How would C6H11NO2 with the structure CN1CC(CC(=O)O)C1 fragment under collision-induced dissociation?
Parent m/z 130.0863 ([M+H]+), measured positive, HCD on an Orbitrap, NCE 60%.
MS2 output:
W ≤ 5 %	53.038, 55.018, 98.060
M 5–30 %	42.034, 43.018, 55.054
S > 30 %	44.049
